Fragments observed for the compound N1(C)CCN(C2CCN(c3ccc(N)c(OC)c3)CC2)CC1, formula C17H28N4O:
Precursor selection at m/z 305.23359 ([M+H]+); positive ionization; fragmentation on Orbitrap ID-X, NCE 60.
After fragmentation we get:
55.05396, 0.54 (C4H7+); 135.05498, 0.20 (C7H7N2O+); 136.07533, 0.32 (C8H10NO+); 150.07840, 0.63 (C8H10N2O+); 151.08618, 0.35 (C8H11N2O+); 174.11494, 0.26 (C11H14N2+); 190.10977, 1.00 (C11H14N2O+); 205.13341, 0.43 (C12H17N2O+)
